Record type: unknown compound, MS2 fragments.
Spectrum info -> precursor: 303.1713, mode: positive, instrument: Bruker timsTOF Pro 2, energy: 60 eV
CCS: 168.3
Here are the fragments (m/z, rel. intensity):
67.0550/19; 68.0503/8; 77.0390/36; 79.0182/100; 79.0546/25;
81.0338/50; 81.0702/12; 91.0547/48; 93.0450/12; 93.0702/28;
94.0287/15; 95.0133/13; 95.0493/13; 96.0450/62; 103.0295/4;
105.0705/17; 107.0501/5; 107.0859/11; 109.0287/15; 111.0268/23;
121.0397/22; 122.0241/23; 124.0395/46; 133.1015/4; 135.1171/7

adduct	[M+H-H2O]+
neutral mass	320.1736
fragments	96.0450 C5H6NO+, 81.0338 C5H5O+, 79.0182 C5H3O+
formula	C17H24N2O4
name	5-{[(3-cyclohexyl-3-hydroxycyclobutyl)formamido]methyl}furan-2-carboxamide
smiles	NC(=O)c1ccc(CNC(=O)C2CC(O)(C3CCCCC3)C2)o1
